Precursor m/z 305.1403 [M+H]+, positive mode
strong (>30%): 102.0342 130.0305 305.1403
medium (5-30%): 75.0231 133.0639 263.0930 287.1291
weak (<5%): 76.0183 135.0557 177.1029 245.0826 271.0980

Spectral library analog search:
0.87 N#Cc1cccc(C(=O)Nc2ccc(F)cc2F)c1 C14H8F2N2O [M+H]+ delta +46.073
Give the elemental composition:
C18H16N4O
Annotated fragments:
287.1291 C18H15N4+, 263.0930 C15H11N4O+, 245.0826 C15H9N4+, 130.0305 C8H4NO+, 102.0342 C7H4N+, 75.0231 C6H3+
Q: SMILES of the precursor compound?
CCCn1c(NC(=O)c2ccc(C#N)cc2)nc2ccccc21
MS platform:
Bruker timsTOF Pro 2
Collision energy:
stepped 20/40/60 eV
CCS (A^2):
176.3
